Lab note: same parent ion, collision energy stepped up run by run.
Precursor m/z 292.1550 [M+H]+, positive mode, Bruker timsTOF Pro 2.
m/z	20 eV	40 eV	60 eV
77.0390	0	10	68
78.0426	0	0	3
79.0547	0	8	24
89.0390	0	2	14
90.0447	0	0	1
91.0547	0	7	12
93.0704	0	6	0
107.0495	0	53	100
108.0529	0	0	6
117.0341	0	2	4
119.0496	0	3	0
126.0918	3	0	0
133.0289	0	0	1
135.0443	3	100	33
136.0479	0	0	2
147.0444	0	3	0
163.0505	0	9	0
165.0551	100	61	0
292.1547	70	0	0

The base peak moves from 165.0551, C9H9O3+, at the lowest energy to 107.0495, C7H7O+, at the highest.
fragments: 165.0551 C9H9O3+, 135.0443 C8H7O2+, 107.0495 C7H7O+, 91.0547 C7H7+, 89.0390 C7H5+, 79.0547 C6H7+, 77.0390 C6H5+
formula: C16H21NO4
smiles: COc1ccc(C(=O)O)cc1CN1CCOC2CCCC21
